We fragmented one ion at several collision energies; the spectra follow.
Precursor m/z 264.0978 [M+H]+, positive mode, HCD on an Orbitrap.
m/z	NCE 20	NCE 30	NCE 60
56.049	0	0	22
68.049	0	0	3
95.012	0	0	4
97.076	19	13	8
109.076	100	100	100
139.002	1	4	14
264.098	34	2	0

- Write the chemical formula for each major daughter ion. 139.002 C6H3O4+, 109.076 C6H9N2+, 97.076 C5H9N2+
- Elemental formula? C12H13N3O4
- Candidate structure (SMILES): Cc1c(CNC(=O)c2ccc(C(=O)O)o2)cnn1C
